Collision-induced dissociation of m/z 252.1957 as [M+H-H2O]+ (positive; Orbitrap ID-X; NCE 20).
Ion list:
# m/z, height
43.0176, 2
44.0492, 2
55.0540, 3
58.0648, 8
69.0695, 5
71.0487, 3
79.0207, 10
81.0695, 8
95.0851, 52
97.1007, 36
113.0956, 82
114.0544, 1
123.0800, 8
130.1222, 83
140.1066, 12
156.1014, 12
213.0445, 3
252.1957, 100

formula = C15H27NO3
smiles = CC(NC(=O)CC1(O)CCCCC1)C1CCOCC1
name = 2-(1-hydroxycyclohexyl)-N-[1-(oxan-4-yl)ethyl]acetamide
